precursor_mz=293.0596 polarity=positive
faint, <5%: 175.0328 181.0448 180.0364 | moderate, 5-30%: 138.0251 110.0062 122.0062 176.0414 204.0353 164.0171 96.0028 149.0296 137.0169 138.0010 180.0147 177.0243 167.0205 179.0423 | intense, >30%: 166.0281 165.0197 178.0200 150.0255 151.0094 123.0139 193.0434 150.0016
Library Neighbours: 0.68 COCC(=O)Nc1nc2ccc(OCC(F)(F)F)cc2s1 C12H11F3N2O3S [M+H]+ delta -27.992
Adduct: [M+H]+
Neutral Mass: 292.0518
Formula: C13H12N2O4S
Smiles: C1C(C(=O)O)CC(=O)N1c1nc2ccc(OC)cc2s1
Instrument: Bruker timsTOF Pro 2
Collision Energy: 60 eV
Ccs: 161.9
